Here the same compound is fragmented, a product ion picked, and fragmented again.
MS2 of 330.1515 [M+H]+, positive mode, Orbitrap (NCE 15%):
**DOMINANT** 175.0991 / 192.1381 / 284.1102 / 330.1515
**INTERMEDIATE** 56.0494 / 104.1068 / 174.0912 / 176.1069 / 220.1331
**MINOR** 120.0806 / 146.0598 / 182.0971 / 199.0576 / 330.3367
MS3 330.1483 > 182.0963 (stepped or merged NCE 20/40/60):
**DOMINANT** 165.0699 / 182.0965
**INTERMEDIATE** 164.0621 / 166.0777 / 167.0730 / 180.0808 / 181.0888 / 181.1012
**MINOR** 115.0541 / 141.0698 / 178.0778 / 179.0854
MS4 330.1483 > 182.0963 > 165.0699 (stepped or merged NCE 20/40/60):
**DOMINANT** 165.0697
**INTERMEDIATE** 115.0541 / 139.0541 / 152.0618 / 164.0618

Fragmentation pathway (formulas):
C19H24NO2S+ -(C6H12O2S)-> C13H12N+ -(H3N)-> C13H9+
Formula: C19H23NO2S
Smiles: c1cccc(C(Sc2ccccc2)C(=O)NCCCOCC)c1
